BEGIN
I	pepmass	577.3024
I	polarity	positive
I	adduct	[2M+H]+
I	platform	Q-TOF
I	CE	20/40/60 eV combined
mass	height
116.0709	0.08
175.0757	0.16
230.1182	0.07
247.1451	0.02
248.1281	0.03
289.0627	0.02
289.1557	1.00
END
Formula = C16H20N2O3
Groups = amide; benzene ring
Smiles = CC(=O)N1CC(NC(=O)c2ccc3c(c2)CC(C)(C)O3)C1
